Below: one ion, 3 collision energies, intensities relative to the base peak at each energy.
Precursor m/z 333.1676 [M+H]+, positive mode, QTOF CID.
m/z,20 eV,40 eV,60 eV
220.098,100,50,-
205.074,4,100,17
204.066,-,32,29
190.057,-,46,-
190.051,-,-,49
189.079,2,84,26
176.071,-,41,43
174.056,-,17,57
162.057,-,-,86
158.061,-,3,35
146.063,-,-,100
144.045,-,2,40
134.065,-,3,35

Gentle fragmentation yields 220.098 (C12H14NO3+) as the main ion, while stronger fragmentation makes 146.063 (C9H8NO+) the main ion.
Fragments	220.098 C12H14NO3+, 204.066 C11H10NO3+, 190.051 C10H8NO3+, 176.071 C10H10NO2+, 174.056 C10H8NO2+, 162.057 C9H8NO2+, 158.061 C10H8NO+, 146.063 C9H8NO+
Formula	C15H20N6O3
Smiles	COc1cc2c(cc1OC)CN(C(=O)NCc1nnn(C)n1)CC2
Name	6,7-dimethoxy-N-[(2-methyl-2H-1,2,3,4-tetrazol-5-yl)methyl]-1,2,3,4-tetrahydroisoquinoline-2-carboxamide
